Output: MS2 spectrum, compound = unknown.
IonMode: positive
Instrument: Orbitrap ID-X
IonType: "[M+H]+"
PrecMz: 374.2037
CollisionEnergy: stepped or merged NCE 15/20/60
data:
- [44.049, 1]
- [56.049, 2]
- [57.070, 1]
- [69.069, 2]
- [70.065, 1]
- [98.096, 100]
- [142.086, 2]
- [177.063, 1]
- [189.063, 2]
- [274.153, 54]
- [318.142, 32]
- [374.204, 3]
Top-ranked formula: C18H26F3N3O2. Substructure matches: aniline nitrogen, carbamate, pyridine, piperidine, trifluoromethyl. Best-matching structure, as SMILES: CN(CC1CCN(C(=O)OC(C)(C)C)CC1)c1cc(C(F)(F)F)ccn1.
